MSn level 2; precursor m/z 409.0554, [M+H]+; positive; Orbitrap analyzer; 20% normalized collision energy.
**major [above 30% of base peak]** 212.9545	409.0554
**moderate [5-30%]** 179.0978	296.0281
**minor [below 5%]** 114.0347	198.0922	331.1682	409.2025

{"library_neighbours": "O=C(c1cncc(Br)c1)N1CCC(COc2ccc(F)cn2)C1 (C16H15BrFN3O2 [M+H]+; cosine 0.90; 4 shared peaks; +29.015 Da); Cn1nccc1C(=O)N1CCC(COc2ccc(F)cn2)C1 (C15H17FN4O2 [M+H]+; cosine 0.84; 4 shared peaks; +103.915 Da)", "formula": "C18H18BrFN2O3", "precursor_ion": "C18H19BrFN2O3+", "fragments": "296.0281 C13H15BrNO2+; 212.9545 C8H6BrO2+; 179.0978 C10H12FN2+", "smiles": "COc1ccc(Br)c(C(=O)N2CCC(COc3ccc(F)cn3)C2)c1"}
